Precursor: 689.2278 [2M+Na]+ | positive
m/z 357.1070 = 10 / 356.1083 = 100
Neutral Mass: 333.1176
Formula: C18H17F2NO3
Instrument: Bruker timsTOF Pro 2
Collision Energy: 20 eV
Ccs: 256.9
